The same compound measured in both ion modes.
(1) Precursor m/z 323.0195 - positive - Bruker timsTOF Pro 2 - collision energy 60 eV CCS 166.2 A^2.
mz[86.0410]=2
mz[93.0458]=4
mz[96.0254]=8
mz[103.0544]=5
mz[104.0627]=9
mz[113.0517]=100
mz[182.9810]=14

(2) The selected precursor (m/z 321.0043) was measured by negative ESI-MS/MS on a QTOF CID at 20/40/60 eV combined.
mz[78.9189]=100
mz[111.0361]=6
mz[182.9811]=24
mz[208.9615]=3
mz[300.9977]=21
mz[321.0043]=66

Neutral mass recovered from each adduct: 322.0122 from 323.0195 as [M+H]+; 322.0116 from 321.0043 as [M-H]-.
Question: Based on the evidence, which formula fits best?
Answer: C14H12BrFN2O
Question: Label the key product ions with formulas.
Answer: from the [M+H]+ precursor, 113.0517 C5H6FN2+; 103.0544 C8H7+; 96.0254 C5H3FN+
Question: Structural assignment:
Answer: Cc1c(Br)cccc1CC(=O)Nc1ccncc1F
Question: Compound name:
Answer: 2-(3-bromo-2-methylphenyl)-N-(3-fluoropyridin-4-yl)acetamide
